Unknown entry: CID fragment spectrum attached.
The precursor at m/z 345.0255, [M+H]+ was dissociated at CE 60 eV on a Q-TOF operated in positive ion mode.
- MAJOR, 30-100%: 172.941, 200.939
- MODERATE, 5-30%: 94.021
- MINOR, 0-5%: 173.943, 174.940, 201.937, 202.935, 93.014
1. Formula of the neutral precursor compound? C13H14BrFN2O3
2. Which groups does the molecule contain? amide; alcohol; benzene ring; piperidine; aryl fluoride; aryl bromide
3. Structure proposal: C1CCC(O)(C(N)=O)CN1C(=O)c1cc(F)ccc1Br
